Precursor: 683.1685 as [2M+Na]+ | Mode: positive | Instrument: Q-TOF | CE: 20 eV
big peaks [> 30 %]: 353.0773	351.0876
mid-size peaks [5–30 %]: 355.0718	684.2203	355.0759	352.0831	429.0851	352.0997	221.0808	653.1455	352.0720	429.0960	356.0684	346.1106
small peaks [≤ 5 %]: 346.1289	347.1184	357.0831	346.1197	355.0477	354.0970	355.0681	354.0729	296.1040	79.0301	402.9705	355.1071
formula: C16H15ClN4O2
smiles: Cc1c(Cl)ccc2c(CC(=O)N3CCn4cnnc4C3)coc12
